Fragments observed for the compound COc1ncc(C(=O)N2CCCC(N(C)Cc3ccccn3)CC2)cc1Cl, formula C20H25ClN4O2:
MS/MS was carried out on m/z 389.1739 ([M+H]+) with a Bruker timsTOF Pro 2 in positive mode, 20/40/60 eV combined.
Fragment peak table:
Peak	mz	rel. int.	Ion
1	389.174	47	C20H26ClN4O2+
2	267.090	23	C13H16ClN2O2+
3	170.001	100	C7H5ClNO2+
4	142.006	8	C6H5ClNO+
5	128.974	3
6	126.982	2
7	123.092	4	C7H11N2+
8	114.011	4	C5H5ClN+
9	92.050	3	C6H6N+
10	72.985	3
